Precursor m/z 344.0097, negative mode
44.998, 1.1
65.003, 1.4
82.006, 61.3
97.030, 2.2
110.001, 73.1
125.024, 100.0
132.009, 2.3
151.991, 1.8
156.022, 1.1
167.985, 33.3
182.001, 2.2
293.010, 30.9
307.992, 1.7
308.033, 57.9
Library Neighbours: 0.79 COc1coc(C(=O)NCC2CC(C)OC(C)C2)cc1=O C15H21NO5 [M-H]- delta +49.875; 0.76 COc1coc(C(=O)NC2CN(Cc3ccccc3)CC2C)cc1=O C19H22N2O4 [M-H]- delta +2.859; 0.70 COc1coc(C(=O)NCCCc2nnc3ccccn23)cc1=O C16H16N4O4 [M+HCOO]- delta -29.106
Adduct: [M+Cl]-
Neutral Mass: 309.0404
Formula: C14H12ClNO5
Fragments: 308.033 C14H11ClNO5-, 293.010 C13H8ClNO5-, 167.985 C7H3ClNO2-, 125.024 C6H5O3-
Smiles: c1c(C(=O)Nc2ccc(OC)c(Cl)c2)occ(OC)c1=O
Instrument: Orbitrap ID-X, MSn scans merged into one pseudo-MS2
Collision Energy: NCE 15/20/40/60 merged
